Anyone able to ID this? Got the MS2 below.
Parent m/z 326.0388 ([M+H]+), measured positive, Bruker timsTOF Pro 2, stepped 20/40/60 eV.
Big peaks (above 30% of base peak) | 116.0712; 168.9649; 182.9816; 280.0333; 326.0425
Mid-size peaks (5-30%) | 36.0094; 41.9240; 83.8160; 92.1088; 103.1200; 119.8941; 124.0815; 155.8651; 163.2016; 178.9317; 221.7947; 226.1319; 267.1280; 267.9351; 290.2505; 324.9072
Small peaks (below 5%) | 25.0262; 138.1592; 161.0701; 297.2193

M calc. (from [M+H]+): 326.0388 - 1.0073 = 325.0315 Da
Elemental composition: C14H16BrNO3, +0.5 ppm, RDBE 7.
What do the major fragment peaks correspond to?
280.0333 C13H15BrNO+, loss of formic acid (or H2O + CO) (CH2O2)
182.9816 C8H8Br+, loss of C6H9NO3
168.9649 C7H6Br+, loss of C7H11NO3
116.0712 C5H10NO2+, loss of C9H7BrO
Solution: (2R)-1-[3-(3-bromophenyl)propanoyl]pyrrolidine-2-carboxylic acid (C14H16BrNO3), SMILES O=C(O)C1CCCN1C(=O)CCc1cccc(Br)c1.
